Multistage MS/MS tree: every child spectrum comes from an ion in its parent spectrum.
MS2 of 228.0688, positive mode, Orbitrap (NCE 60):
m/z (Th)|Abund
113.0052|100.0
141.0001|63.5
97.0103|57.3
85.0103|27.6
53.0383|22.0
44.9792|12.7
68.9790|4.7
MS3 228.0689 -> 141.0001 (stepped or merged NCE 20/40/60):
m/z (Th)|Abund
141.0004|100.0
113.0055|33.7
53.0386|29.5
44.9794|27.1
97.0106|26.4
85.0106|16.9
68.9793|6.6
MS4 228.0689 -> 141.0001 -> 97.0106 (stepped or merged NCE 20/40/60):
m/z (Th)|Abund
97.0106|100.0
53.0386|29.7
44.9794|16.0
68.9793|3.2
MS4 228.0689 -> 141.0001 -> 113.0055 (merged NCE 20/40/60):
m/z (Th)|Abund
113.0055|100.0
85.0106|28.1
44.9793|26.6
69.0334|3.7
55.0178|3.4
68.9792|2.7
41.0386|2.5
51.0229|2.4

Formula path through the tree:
C10H14NO3S+ -(C4H9NO)-> C6H5O2S+ -(CO2)-> C5H5S+
C10H14NO3S+ -(C4H9NO)-> C6H5O2S+ -(CO)-> C5H5OS+
Adduct	[M+H]+
Formula	C10H13NO3S
Smiles	C1CN(Cc2ccc(C(=O)O)s2)CCO1
